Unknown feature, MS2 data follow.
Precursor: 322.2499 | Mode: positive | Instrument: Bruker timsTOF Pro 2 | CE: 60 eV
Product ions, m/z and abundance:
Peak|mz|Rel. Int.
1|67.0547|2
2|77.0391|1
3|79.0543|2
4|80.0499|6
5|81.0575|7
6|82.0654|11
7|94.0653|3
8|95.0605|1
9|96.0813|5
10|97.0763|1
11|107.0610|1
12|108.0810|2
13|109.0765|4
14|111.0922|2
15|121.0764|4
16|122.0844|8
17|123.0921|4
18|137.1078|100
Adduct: [M+H]+
Fragments: 137.1078 C8H13N2+; 122.0844 C7H10N2+; 82.0654 C5H8N+; 81.0575 C5H7N+; 80.0499 C5H6N+
Formula: C18H31N3O2
Smiles: COCC1(CNC(=O)C(C)c2c(C)nn(C)c2C)CCCCC1
